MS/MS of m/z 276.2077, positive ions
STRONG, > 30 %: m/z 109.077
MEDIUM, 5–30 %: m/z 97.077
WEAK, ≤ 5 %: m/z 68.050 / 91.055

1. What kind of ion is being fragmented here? [M+H]+
2. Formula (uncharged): C16H25N3O
3. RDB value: 6
4. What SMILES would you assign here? Cc1n[nH]c(C)c1CNC(=O)C1CC1C1CCCCC1
5. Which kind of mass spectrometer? Bruker timsTOF Pro 2
6. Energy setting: 40 eV
7. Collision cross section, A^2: 180.4
